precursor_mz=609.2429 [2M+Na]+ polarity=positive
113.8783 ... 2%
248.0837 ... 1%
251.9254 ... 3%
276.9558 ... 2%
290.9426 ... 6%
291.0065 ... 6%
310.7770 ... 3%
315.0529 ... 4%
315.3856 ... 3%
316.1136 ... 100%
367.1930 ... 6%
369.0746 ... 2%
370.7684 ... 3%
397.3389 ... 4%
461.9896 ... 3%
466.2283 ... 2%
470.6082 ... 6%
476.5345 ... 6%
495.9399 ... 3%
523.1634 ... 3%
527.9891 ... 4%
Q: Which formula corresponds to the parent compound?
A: C15H19NO5
Q: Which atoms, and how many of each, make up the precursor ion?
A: C30H38N2NaO10+
Q: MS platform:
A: Bruker timsTOF Pro 2
Q: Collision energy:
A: 60 eV
Q: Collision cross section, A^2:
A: 280.5
